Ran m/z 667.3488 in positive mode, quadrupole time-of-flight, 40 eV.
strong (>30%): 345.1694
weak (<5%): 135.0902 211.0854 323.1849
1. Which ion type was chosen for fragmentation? [2M+Na]+
2. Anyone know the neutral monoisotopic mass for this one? 322.1794
3. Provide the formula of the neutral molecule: C19H22N4O
4. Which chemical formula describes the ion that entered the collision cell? C38H44N8NaO2+
5. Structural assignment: Cn1ncc2c1CCCC2NC(=O)CCc1c[nH]c2ccccc12
